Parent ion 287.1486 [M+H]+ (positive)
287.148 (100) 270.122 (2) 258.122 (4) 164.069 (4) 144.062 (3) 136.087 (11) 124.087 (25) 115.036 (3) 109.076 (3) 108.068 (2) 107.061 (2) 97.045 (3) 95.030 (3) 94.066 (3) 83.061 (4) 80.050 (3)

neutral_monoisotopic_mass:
286.1405
Possible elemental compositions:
C13H17F3N4 (+2.8 ppm), C12H22ClF3N2 (-3.6 ppm), C7H20ClFN8O (-6.8 ppm); 25 CHNOPSFCl formulas within 10 ppm
Which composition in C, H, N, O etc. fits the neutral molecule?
C13H17F3N4
Resolved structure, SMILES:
Cc1cc(NCC23CNCC2(C(F)(F)F)C3)nc(C)n1
Instrument:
Bruker timsTOF Pro 2
Energy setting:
stepped 20/40/60 eV
